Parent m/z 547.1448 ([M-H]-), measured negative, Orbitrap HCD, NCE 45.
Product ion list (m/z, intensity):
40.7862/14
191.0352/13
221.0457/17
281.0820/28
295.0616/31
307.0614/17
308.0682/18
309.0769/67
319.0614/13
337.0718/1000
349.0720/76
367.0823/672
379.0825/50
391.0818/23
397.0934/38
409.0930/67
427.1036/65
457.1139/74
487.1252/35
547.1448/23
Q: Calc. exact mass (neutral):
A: 548.1530
Q: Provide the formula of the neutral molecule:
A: C26H28O13
Q: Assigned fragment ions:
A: 457.1139 C23H21O10-; 427.1036 C22H19O9-; 409.0930 C22H17O8-; 379.0825 C21H15O7-; 367.0823 C20H15O7-; 349.0720 C20H13O6-; 337.0718 C19H13O6-; 309.0769 C18H13O5-
Q: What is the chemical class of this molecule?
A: Flavonoids
Q: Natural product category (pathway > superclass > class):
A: Shikimates and Phenylpropanoids > Flavonoids
Q: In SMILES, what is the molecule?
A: O=c1cc(-c2ccccc2)oc2c(C3OC(CO)C(O)C(O)C3O)c(O)c(C3OCC(O)C(O)C3O)c(O)c12
Q: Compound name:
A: Chrysin 6-C-arabinoside 8-C-glucoside
Q: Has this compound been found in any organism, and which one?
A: Scutellaria baicalensis
